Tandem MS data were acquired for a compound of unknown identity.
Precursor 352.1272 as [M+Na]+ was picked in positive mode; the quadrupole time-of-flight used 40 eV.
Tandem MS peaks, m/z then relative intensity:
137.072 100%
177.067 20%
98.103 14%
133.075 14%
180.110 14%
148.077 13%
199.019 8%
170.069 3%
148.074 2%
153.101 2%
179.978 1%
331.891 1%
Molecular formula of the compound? C17H19N3O4
Moieties: carboxylic acid; amide; benzene ring; pyrazole
Structure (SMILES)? Cc1nn(C)c(C)c1C(=O)N1CCOc2ccccc2C1C(=O)O
